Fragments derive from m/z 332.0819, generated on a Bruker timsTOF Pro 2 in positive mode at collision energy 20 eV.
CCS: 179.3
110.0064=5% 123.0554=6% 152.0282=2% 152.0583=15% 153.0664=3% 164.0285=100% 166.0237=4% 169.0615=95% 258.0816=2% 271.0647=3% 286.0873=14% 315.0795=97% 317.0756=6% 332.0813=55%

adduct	[M+H]+
formula	C14H13N5O3S
smiles	COc1cc(NCc2nc(-c3cccs3)n[nH]2)ccc1[N+](=O)[O-]
